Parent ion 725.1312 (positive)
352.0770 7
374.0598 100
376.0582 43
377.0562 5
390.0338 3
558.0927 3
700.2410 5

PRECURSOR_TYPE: [2M+Na]+. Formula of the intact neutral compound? C17H18ClNO3S. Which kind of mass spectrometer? Bruker timsTOF Pro 2. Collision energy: stepped 20/40/60 eV. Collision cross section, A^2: 242.1.
